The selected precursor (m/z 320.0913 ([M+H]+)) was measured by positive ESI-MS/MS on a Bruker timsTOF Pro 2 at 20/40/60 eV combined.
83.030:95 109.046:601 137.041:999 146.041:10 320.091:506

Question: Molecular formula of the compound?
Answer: C14H13F4NO3
Question: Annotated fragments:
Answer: 137.041 C5H7F2O2+, 109.046 C4H7F2O+
Question: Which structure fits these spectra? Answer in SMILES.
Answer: c1(C(=O)N2CCC(C(=O)O)(C(F)(F)F)C2)cccc(F)c1C
